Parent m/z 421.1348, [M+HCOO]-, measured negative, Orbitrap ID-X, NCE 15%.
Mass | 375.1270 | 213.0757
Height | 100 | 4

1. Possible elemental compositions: C16H23F2N2O4P (+0.7 ppm), C16H24O10 (-0.9 ppm), C13H21F5N4OS (+2.6 ppm), C13H24N6O3S2 (+3.9 ppm), C15H28ClF2O4P (-4.2 ppm); 56 CHNOPSFCl formulas within 5 ppm
2. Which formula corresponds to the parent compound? C16H24O10
3. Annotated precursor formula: C17H25O12-
4. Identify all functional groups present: carboxylic acid; alcohol; glycoside
5. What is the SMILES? C(O)C1OC(OC2OC=C(C(=O)O)C3CCC(C)(O)C23)C(O)C(O)C1O
6. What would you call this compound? Mussaenosidic acid
7. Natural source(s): Cistanche tubulosa, Cistanche phelypaea and others
